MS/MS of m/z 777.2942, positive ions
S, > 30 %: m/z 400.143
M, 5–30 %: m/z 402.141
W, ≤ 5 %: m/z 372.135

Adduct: [2M+Na]+
What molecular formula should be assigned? C17H23N5O3S
Deduce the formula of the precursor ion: C34H46N10NaO6S2+
How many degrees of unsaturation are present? 9
Instrument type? Bruker timsTOF Pro 2
Collision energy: 40 eV
CCS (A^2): 267.4
